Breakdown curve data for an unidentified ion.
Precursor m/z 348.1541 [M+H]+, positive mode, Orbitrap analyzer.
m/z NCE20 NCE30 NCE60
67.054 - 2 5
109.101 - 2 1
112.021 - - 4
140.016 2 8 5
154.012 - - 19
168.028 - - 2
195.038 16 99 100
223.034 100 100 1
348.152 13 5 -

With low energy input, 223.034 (C10H8FN2OS+) is the prominent product ion; with high energy input, 195.038 (C9H8FN2S+) is.
1. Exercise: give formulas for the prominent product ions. 223.034 C10H8FN2OS+; 195.038 C9H8FN2S+; 154.012 C7H5FNS+
2. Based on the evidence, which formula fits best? C18H22FN3OS
3. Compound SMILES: C1(CCNC(=O)CN(C)c2nc3c(F)cccc3s2)=CCCCC1
